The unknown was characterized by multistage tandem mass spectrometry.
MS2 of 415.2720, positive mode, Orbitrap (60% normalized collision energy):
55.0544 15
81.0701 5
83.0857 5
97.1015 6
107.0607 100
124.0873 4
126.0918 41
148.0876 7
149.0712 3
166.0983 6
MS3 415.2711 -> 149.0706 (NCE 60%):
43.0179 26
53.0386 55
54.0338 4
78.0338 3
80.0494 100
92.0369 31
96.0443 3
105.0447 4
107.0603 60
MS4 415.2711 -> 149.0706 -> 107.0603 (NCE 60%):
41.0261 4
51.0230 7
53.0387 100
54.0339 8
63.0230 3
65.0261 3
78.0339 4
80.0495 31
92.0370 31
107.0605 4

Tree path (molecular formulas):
C23H35N4O3+ -(C15H26N2O2)-> C8H9N2O+ -(C2H2O)-> C6H7N2+
Question: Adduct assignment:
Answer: [M+H]+
Question: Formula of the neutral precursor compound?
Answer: C23H34N4O3
Question: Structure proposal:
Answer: C1CCCCC1CC(=O)NC1CCC(C(=O)NCc2ccc(NC(C)=O)nc2)CC1
